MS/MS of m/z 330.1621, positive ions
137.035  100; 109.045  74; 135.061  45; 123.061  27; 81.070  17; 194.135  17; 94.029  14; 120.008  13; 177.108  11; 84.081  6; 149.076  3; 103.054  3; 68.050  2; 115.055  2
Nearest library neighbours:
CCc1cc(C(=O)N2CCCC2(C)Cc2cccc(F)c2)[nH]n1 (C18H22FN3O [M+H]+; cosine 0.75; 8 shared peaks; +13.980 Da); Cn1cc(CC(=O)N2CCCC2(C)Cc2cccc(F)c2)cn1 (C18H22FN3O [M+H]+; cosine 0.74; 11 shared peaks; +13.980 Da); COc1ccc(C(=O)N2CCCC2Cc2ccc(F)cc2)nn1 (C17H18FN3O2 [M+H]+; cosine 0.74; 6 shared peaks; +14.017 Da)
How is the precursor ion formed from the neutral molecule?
[M+H]+
Neutral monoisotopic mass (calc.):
329.1540
Predicted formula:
C18H20FN3O2
Major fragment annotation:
137.035 C6H5N2O2+; 135.061 C9H8F+; 123.061 C8H8F+; 109.045 C7H6F+; 81.070 C6H9+
What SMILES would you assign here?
CC1(Cc2cccc(F)c2)CCCN1C(=O)c1cc(C(N)=O)c[nH]1
Which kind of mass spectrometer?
Bruker timsTOF Pro 2
Collision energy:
40 eV
CCS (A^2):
177.8
